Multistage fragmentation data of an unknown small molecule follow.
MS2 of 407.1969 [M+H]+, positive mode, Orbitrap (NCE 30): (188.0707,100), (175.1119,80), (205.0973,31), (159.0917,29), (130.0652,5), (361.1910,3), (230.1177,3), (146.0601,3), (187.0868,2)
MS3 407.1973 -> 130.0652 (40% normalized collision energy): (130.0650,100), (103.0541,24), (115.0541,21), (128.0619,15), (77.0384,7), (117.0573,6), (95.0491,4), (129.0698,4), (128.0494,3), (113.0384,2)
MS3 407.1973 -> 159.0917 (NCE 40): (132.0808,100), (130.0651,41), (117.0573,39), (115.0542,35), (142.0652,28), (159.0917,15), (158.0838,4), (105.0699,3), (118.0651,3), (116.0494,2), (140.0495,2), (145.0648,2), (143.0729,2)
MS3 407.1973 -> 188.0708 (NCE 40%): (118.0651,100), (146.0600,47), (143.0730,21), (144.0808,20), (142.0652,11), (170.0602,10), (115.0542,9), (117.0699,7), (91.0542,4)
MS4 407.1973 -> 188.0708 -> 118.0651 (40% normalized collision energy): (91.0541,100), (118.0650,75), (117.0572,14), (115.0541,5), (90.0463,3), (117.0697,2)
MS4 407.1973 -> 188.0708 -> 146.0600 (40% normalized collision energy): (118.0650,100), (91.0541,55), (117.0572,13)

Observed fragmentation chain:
C24H27N2O4+ -(C15H19NO4)-> C9H8N+
C24H27N2O4+ -(C14H16O4)-> C10H11N2+
C24H27N2O4+ -(C13H17NO2)-> C11H10NO2+ -(C3H2O2)-> C8H8N+
C24H27N2O4+ -(C13H17NO2)-> C11H10NO2+ -(C2H2O)-> C9H8NO+
FORMULA: C24H26N2O4
CLASS: Organic acids and derivatives > Carboxylic acids and derivatives
SMILES: CC1(C)CCc2cc(CC(=O)NC(Cc3c[nH]c4ccccc34)C(=O)O)ccc2O1
